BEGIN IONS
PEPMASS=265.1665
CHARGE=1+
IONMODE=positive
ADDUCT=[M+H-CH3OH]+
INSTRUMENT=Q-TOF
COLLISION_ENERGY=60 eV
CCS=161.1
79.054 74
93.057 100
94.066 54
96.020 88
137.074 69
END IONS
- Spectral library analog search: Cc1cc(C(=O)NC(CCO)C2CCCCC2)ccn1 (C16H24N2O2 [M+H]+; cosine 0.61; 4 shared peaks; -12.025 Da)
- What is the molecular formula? C14H24N4O3
- Parent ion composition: C13H21N4O2+
- MS2 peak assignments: 96.020 C3H2N3O+, 94.066 C6H8N+, 93.057 C6H7N+, 79.054 C6H7+
- Fragment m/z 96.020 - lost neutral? C10H19NO
- Suggested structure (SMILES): COCCC1(NC(=O)c2ncn(C(C)(C)C)n2)CCOC1
